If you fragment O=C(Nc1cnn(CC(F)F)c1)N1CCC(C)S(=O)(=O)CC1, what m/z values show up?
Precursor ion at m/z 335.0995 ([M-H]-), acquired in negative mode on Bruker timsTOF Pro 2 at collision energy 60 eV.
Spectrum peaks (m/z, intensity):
strong (>30%): 63.9638 90.9866
medium (5-30%): 81.0336 108.0222
weak (<5%): 82.0297 93.0033
CCS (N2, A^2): 175.5
